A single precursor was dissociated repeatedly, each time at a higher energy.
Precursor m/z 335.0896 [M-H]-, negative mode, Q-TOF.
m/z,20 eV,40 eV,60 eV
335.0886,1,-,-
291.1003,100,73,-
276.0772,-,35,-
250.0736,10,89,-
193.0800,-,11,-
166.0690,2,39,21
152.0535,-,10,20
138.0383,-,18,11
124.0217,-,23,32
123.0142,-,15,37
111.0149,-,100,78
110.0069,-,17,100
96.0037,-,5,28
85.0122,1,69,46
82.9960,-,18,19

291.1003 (C15H19N2S2-) dominates at low energy and 110.0069 (C5H4NS-) at high energy.
- Determine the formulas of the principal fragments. 291.1003 C15H19N2S2-; 276.0772 C14H16N2S2-; 193.0800 C10H13N2S-; 166.0690 C9H12NS-; 152.0535 C8H10NS-; 138.0383 C7H8NS-; 124.0217 C6H6NS-; 123.0142 C6H5NS-
- Candidate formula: C16H20N2O2S2
- Connectivity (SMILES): Cc1nc(C2CCCN(Cc3ccc(C(=O)O)s3)C2)sc1C
